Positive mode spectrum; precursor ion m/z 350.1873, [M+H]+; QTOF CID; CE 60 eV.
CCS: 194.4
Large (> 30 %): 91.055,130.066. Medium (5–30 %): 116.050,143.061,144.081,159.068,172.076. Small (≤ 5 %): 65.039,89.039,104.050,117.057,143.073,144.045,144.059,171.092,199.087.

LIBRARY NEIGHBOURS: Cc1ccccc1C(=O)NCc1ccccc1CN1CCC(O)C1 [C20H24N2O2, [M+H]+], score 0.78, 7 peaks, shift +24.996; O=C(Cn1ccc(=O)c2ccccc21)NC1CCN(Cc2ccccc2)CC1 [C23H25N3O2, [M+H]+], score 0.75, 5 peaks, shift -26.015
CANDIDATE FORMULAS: C21H23N3O2 (+2.9 ppm), C15H25F2N3O4 (-3.7 ppm), C17H29ClFNO3 (-5.7 ppm), C11H27N9S2 (-8.8 ppm), C14H28N3O5P (+9.6 ppm); 38 CHNOPSFCl formulas within 10 ppm
FORMULA: C21H23N3O2
SMILES: N#CCc1ccc(NC(=O)CC2CN(Cc3ccccc3)CCO2)cc1
